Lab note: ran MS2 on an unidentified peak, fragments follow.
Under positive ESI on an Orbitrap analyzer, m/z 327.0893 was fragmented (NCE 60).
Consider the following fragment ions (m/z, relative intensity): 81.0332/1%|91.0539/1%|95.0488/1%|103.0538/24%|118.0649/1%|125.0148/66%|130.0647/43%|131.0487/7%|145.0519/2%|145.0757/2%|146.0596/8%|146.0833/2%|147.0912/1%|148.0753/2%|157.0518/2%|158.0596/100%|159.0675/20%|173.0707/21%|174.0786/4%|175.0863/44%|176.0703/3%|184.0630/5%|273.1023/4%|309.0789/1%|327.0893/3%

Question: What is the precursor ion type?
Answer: [M+H]+
Question: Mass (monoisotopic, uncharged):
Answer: 326.0822
Question: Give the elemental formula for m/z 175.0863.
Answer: C10H11N2O+
Question: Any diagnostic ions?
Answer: 125.0148 = chlorobenzyl
Question: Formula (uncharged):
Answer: C18H15ClN2O2
Question: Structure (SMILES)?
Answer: O=C(Cc1ccccc1Cl)NCc1cncc(-c2ccco2)c1
